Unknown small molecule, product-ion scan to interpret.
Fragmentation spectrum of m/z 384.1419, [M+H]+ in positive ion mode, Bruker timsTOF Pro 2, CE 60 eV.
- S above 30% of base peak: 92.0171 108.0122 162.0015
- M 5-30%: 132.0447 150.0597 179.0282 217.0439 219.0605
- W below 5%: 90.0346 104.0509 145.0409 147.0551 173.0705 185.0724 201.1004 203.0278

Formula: C17H25N3O3S2
Smiles: CCCCn1c(SCCCS(=O)(=O)N(C)C)nc2ccccc2c1=O
